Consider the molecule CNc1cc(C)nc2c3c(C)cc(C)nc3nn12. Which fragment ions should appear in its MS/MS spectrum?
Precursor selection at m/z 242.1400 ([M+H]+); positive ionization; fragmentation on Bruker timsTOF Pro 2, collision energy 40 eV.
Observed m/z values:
- 80.050 14
- 119.061 12
- 147.080 21
- 159.092 11
- 160.088 13
- 161.096 19
- 163.099 11
- 186.091 75
- 187.098 95
- 198.102 13
- 201.114 12
- 212.095 13 C11H10N5+
- 226.110 24 C12H12N5+
- 227.117 25 C12H13N5+
- 242.141 100 C13H16N5+
